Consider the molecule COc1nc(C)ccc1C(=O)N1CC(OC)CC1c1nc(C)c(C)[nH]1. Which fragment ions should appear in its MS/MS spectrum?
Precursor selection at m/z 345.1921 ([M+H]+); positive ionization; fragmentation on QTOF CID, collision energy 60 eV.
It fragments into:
strong (>30%): 92.0499 147.0919 150.0553
medium (5-30%): 94.0655 120.0448 131.0609 132.0684 146.0840
Ion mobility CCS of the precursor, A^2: 185.7
